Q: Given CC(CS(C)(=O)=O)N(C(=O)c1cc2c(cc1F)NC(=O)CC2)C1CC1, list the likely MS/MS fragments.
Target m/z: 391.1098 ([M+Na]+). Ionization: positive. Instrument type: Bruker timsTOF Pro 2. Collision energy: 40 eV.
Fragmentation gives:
[85.0666, 2]
[119.0470, 2] C6H8NaO+
[119.0505, 6]
[135.0451, 2]
[187.0484, 3]
[192.0433, 11]
[219.0925, 5]
[233.0727, 11]
[247.0867, 2]
[249.1001, 3] C14H14N2NaO+
[254.0781, 2]
[289.1342, 100] C16H18FN2O2+
[290.1425, 7] C16H19FN2O2+
[311.1106, 4] C16H20FO3S+
[311.1169, 3] C16H17FN2NaO2+
[311.1214, 5] C15H20FN2O2S+
